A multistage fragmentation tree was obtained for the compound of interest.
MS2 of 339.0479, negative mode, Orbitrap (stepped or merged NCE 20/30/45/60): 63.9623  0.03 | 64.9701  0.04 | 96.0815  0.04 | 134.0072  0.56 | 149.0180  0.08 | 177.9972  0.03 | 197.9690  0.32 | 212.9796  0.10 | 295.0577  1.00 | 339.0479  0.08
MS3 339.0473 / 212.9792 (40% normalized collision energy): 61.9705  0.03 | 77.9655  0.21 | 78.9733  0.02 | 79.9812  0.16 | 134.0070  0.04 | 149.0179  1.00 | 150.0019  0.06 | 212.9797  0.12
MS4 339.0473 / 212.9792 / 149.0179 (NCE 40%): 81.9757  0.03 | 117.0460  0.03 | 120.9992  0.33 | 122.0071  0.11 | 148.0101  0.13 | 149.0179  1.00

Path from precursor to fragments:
C14H15N2O4S2-, minus C7H10O2 gives C7H5N2O2S2-
{"adduct": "[M-H]-", "formula": "C14H16N2O4S2", "name": "2-ethyl-1-{thieno[3,2-b]pyridine-6-sulfonyl}pyrrolidine-3-carboxylic acid", "smiles": "c12ccsc1cc(S(=O)(=O)N1CCC(C(=O)O)C1CC)cn2"}
